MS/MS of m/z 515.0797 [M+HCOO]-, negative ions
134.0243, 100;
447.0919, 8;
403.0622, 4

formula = C20H12F6N4O3
name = Ceapin-A7
smiles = O=C(Nc1cnn(Cc2ccc(C(F)(F)F)cc2C(F)(F)F)c1)c1cc(-c2ccco2)on1
instrument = Orbitrap ID-X
collision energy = NCE 15%
